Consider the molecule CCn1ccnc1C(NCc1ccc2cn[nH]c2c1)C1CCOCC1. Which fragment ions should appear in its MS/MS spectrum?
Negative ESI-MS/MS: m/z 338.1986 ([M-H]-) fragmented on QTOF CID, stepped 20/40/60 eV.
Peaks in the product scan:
338.197 100 C19H24N5O-
130.054 51 C8H6N2-
144.057 13 C8H6N3-
146.072 5 C8H8N3-
183.018 3
131.073 2 C9H9N-
